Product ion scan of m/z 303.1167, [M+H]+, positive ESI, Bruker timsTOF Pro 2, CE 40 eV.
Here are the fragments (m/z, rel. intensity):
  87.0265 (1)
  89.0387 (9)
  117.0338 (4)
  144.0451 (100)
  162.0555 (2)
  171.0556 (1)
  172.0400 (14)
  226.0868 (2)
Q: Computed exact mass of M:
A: 302.1089
Q: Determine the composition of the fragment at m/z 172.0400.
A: C10H6NO2+
Q: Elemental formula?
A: C16H18N2O2S
Q: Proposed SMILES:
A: CC1(C)CN(C(=O)c2cc3ccccc3c(=O)[nH]2)CCS1
